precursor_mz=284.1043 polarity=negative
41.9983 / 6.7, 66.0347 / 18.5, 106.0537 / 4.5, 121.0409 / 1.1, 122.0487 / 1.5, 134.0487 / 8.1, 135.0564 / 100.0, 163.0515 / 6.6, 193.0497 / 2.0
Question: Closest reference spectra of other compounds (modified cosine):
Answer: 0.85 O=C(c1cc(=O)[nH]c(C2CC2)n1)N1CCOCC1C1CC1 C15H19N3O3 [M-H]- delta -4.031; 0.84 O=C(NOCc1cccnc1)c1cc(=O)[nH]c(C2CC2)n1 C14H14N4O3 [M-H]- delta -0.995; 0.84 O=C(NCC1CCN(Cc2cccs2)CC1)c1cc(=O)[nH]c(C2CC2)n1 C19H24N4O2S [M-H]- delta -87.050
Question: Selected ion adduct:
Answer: [M-H]-
Question: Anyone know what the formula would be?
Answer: C15H15N3O3
Question: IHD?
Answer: 10
Question: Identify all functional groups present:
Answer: amide; benzene ring; pyrimidine
Question: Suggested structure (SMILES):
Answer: O=C(NOCc1ccccc1)c1cnc(C2CC2)[nH]c1=O
Question: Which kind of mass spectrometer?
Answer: Orbitrap ID-X
Question: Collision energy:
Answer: 60% (normalized)
